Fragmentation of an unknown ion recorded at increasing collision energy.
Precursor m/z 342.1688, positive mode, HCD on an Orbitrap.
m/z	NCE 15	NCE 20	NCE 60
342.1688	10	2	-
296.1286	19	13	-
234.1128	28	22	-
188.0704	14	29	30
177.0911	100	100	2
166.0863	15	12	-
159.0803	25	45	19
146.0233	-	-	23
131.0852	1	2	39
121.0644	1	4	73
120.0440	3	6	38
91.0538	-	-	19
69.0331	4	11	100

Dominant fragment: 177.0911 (C11H13O2+) at low energy, 69.0331 (C4H5O+) at high energy.
1. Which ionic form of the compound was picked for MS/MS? [M+H]+
2. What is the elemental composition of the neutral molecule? C20H23NO4
3. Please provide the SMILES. CCOC(=O)c1ccccc1NC(=O)CCCOc1ccccc1C
4. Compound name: ethyl 2-{[4-(2-methylphenoxy)butanoyl]amino}benzoate
